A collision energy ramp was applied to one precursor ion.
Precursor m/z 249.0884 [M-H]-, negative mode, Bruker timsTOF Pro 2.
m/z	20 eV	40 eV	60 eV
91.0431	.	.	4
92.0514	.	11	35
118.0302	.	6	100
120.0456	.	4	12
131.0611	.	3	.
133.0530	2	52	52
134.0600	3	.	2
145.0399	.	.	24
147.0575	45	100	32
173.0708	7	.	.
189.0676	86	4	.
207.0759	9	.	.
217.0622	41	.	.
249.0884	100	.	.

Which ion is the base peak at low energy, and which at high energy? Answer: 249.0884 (C12H13N2O4-) and 118.0302 (C7H4NO-), respectively.
Which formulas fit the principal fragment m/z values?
217.0622 C11H9N2O3-; 189.0676 C10H9N2O2-; 147.0575 C8H7N2O-; 133.0530 C8H7NO-; 120.0456 C7H6NO-; 118.0302 C7H4NO-; 92.0514 C6H6N-
Candidate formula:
C12H14N2O4
Q: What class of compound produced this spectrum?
Organic acids and derivatives / Carboxylic acids and derivatives
Suggested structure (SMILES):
COC(=O)CNC(=O)c1ccc(NC(C)=O)cc1
